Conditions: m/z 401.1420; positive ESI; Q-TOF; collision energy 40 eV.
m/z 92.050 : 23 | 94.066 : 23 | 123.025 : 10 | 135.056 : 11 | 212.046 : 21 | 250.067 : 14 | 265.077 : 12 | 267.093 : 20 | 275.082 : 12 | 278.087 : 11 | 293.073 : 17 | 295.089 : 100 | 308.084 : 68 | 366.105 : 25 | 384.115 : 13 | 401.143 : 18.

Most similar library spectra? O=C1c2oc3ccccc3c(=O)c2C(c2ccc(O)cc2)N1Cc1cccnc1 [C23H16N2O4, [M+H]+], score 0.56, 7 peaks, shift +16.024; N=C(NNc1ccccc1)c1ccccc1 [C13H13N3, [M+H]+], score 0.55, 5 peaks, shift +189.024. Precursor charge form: [M+H]+. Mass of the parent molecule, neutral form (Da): 400.1336. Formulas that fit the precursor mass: C15H27ClF5O2P (-2.5 ppm), C23H17FN4O2 (+2.9 ppm), C25H20O5 (+9.1 ppm); 159 CHNOPSFCl formulas within 10 ppm. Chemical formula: C23H17FN4O2. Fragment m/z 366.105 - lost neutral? H5NO. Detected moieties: lactam; phenol; benzene ring; pyridine; pyrazole; aryl fluoride. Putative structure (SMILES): c1ncccc1CN1C(=O)c2[nH]nc(-c3ccccc3O)c2C1c1ccc(F)cc1.
